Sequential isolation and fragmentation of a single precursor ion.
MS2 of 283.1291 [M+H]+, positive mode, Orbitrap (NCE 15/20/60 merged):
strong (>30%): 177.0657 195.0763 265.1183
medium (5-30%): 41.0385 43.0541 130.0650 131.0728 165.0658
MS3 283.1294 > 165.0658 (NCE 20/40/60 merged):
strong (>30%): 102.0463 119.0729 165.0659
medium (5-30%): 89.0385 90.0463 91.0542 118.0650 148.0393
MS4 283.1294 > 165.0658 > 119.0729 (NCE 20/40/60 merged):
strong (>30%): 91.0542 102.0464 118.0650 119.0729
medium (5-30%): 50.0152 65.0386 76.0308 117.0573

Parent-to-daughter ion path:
C13H19N2O5+ -(C5H10O3)-> C8H9N2O2+ -(NO2)-> C8H9N+
What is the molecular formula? C13H18N2O5. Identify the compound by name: Corynecin III. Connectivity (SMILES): CC(C)C(=O)NC(CO)C(O)c1ccc([N+](=O)[O-])cc1.
